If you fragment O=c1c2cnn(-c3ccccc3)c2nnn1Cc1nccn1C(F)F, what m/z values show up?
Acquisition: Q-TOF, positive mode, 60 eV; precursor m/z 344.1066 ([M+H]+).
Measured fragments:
strong (>30%): 77.0388 [C6H5+] 81.0449 [C4H5N2+] 116.0500
medium (5-30%): 89.0388 104.0498 113.0390 131.0421 [C5H5F2N2+] 142.0524 143.0601 144.0442 171.0553 173.0516
Ion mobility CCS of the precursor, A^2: 176.5
